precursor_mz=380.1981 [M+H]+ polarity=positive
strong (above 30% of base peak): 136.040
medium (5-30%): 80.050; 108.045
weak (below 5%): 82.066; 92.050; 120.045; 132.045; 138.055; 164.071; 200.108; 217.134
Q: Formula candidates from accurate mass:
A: C11H28ClF2N7O3 (-0.5 ppm), C12H23F6N7 (-2.9 ppm), C22H25N3O3 (+3.2 ppm), C14H30ClN7OS (-3.4 ppm), C16H26N7O2P (+6.0 ppm); 56 CHNOPSFCl formulas within 10 ppm
Q: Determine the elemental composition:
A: C22H25N3O3
Q: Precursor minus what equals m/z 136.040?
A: C15H20N2O
Q: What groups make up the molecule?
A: amide; lactam; benzene ring; pyridine; piperidine
Q: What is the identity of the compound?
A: 3-[1-(2-ethoxy-6-methylpyridine-3-carbonyl)piperidin-4-yl]-2,3-dihydro-1H-indol-2-one
Q: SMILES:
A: CCOc1nc(C)ccc1C(=O)N1CCC(C2C(=O)Nc3ccccc32)CC1
Q: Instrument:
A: Bruker timsTOF Pro 2
Q: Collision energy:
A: 60 eV
Q: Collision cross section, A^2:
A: 194.5
